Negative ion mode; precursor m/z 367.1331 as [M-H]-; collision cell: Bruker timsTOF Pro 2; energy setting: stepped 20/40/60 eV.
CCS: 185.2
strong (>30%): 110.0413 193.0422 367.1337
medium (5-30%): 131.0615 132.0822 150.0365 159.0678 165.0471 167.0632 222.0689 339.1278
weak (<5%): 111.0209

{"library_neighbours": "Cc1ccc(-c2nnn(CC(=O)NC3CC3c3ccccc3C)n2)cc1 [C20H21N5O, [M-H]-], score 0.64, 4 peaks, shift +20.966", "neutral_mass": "368.1397", "candidate_formulas": "C18H17FN6O2 (+1.8 ppm), C17H21FN2O6 (+5.5 ppm), C15H21FN6O2S (-7.3 ppm), C19H22F2O5 (-8.6 ppm); 99 CHNOPSFCl formulas within 10 ppm", "formula": "C18H17FN6O2", "groups": "amide, benzene ring, aryl fluoride", "smiles": "c1cc(NC(=O)CNC(=O)Cn2nnc(-c3ccccc3C)n2)ccc1F", "name": "N-{[(4-fluorophenyl)carbamoyl]methyl}-2-[5-(2-methylphenyl)-2H-1,2,3,4-tetrazol-2-yl]acetamide"}
